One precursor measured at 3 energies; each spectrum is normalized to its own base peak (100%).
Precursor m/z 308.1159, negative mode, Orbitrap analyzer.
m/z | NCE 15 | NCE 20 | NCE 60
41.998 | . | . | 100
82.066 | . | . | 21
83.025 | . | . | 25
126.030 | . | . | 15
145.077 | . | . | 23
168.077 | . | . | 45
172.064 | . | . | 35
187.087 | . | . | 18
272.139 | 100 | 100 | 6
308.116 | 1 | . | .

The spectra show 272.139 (C15H18N3O2-) as the strongest signal at low energy, with 41.998 (CNO-) taking its place at high energy.
So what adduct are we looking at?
[M+Cl]-
Based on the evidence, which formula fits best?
C15H19N3O2
Title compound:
Mavacamten
Identify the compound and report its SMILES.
CC(Nc1cc(=O)n(C(C)C)c(=O)[nH]1)c1ccccc1
